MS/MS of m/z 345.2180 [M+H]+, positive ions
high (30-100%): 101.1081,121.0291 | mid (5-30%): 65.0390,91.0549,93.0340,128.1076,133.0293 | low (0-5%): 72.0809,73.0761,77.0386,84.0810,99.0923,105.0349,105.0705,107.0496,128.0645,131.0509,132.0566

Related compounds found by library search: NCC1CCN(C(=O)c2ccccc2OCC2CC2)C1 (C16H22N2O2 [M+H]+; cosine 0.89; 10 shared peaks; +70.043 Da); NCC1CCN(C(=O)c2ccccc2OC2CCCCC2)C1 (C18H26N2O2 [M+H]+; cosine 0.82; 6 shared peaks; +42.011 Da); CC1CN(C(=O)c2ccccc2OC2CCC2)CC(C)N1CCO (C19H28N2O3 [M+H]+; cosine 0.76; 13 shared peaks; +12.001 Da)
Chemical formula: C20H28N2O3
Which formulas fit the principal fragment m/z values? 121.0291 C7H5O2+, 101.1081 C5H13N2+, 93.0340 C6H5O+
Which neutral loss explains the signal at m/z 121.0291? C13H24N2O
Proposed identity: 1-{4-[2-(cyclopropylmethoxy)benzoyl]-1,4-diazepan-1-yl}-2-methylpropan-1-one
Compound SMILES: CC(C)C(=O)N1CCCN(C(=O)c2ccccc2OCC2CC2)CC1
Instrument: Bruker timsTOF Pro 2
Energy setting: 60 eV
CCS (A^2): 179.6
